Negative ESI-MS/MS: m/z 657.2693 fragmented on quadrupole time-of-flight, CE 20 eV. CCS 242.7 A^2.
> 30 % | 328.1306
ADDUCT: [2M-H]-
NEUTRAL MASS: 329.1376
FORMULA: C17H19N3O4
